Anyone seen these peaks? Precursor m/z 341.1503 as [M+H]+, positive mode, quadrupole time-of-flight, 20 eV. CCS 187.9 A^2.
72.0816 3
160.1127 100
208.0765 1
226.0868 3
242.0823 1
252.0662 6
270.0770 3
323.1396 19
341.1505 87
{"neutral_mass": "340.1423", "formula": "C19H20N2O4", "fragments": "323.1396 C19H19N2O3+; 270.0770 C15H12NO4+; 252.0662 C15H10NO3+; 226.0868 C14H12NO2+; 160.1127 C11H14N+", "neutral_losses": "H2O (water) to 323.1396; C4H9N (pyrrolidine) to 270.0770", "groups": "carboxylic acid; amide; phenol; tertiary amine; benzene ring; pyrrolidine", "smiles": "O=C(O)c1cc(NC(=O)C(c2ccccc2)N2CCCC2)ccc1O"}
